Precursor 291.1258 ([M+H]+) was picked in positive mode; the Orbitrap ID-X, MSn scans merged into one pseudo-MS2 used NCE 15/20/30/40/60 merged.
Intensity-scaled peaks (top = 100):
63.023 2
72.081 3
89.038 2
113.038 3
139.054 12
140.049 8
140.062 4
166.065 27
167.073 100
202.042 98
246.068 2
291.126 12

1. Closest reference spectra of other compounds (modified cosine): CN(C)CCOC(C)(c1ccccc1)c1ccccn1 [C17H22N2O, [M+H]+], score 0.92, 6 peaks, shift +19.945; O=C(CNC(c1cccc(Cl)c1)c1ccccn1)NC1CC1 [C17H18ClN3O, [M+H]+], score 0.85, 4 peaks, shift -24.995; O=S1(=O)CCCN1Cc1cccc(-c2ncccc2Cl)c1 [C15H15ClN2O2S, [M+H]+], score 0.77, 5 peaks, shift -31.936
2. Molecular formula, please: C16H19ClN2O
3. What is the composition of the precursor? C16H20ClN2O+
4. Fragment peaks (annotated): 202.042 C12H9ClN+; 167.073 C12H9N+; 166.065 C12H8N+
5. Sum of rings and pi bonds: 8
6. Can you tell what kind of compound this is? Benzylethers
7. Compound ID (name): carbinoxamine
8. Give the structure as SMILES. CN(C)CCOC(c1ccc(Cl)cc1)c1ccccn1
